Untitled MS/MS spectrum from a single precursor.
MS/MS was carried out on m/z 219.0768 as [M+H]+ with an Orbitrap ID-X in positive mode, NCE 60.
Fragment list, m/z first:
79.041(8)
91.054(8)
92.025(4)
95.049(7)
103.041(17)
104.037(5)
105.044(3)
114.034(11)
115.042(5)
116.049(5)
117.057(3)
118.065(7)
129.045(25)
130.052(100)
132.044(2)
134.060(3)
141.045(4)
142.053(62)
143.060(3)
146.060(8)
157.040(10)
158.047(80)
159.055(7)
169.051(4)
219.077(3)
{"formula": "C11H10N2O3", "smiles": "COc1ccc(-n2ccc(C(=O)O)n2)cc1"}
